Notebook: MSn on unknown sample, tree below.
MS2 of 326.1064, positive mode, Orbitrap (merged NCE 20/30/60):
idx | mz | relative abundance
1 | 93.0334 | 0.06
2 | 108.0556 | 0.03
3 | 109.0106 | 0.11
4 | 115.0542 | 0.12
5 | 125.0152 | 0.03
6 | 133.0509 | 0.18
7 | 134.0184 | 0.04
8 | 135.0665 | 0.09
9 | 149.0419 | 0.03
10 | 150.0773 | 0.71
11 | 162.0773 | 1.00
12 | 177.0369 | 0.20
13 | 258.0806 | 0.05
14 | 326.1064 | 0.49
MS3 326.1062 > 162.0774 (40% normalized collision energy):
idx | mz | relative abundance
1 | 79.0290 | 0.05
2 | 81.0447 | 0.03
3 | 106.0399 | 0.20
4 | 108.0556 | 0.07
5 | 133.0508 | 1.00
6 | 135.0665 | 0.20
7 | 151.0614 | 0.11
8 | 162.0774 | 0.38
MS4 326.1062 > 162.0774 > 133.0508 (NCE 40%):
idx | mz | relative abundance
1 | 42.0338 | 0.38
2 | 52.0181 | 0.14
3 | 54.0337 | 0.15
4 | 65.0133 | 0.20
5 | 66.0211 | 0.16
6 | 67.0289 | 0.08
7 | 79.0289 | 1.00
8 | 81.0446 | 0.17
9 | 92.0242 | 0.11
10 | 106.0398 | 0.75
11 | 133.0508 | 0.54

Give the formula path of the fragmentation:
C16H16N5OS+ -(C9H8OS)-> C7H8N5+ -(CH3N)-> C6H5N4+
{"adduct": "[M+H]+", "formula": "C16H15N5OS", "smiles": "Cn1cnc2c(NCC(c3ccsc3)c3ccco3)ncnc21"}
